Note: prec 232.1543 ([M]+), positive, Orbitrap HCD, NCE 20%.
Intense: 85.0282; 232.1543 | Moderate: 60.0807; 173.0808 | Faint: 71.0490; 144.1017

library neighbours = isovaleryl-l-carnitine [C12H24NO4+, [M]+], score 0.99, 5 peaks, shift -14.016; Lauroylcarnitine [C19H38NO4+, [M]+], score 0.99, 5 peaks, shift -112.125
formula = C11H22NO4+
class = Fatty Acyls / Fatty acid esters
np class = Fatty acids > Fatty esters
groups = carboxylic acid; ester; quaternary ammonium
smiles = CCCC(=O)OC(CC(=O)O)C[N+](C)(C)C
name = O-Butanoylcarnitine
reported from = Homo sapiens, Caenorhabditis elegans
